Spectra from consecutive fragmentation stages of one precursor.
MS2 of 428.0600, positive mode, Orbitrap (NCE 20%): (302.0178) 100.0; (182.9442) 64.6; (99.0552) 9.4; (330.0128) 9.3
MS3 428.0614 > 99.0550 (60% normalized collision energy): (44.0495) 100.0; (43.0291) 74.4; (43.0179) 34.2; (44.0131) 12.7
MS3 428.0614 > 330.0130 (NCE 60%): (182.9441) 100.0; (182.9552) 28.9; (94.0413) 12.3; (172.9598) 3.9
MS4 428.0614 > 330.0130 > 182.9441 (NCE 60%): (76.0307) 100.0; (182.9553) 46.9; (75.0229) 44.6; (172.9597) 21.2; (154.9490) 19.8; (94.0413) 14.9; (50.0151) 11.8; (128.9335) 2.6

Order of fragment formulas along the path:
C20H19BrN3O3+ -(C16H12BrNO2)-> C4H7N2O+
C20H19BrN3O3+ -(C4H6N2O)-> C16H13BrNO2+ -(C9H9NO)-> C7H4BrO+
{"adduct": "[M+H]+", "formula": "C20H18BrN3O3", "smiles": "Cc1cc(NC(=O)C(Cc2ccccc2)NC(=O)c2ccccc2Br)no1"}
